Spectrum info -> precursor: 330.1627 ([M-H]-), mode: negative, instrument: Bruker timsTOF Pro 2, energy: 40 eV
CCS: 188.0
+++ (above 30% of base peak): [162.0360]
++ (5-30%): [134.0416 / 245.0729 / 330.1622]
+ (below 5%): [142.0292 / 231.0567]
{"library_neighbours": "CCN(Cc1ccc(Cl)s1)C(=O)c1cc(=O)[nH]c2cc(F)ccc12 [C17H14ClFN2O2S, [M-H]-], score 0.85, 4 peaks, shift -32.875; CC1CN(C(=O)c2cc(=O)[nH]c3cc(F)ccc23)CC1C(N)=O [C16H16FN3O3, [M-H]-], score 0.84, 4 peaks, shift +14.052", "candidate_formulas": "C18H22FN3O2 (+1.1 ppm), C21H21N3O (+4.6 ppm), C16H21F4N3 (+8.5 ppm), C15H26FN3O2S (-9.1 ppm); 35 CHNOPSFCl formulas within 10 ppm", "formula": "C18H22FN3O2", "fragments": "245.0729 C13H10FN2O2-; 162.0360 C9H5FNO-; 142.0292 C9H4NO-; 134.0416 C8H5FN-", "smiles": "CC1CN(C(C)C)CC1NC(=O)c1cc(=O)[nH]c2cc(F)ccc12", "name": "7-fluoro-N-[4-methyl-1-(propan-2-yl)pyrrolidin-3-yl]-2-oxo-1,2-dihydroquinoline-4-carboxamide"}
